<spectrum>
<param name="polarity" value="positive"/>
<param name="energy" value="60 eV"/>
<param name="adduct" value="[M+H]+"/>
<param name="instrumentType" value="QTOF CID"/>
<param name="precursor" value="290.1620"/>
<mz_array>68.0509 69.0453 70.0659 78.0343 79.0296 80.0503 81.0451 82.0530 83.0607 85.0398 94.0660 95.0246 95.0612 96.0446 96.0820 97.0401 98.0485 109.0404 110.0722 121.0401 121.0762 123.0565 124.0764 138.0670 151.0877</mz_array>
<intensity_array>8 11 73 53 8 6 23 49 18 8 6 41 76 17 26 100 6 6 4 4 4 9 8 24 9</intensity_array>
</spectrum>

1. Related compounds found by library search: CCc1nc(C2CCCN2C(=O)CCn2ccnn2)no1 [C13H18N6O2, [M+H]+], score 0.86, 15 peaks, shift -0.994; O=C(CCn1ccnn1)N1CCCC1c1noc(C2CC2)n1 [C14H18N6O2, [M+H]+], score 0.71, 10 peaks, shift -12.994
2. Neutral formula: C14H19N5O2
3. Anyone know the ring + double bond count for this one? 8
4. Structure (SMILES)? CCc1nc(C2CCCN2C(=O)CCn2ccnc2)no1
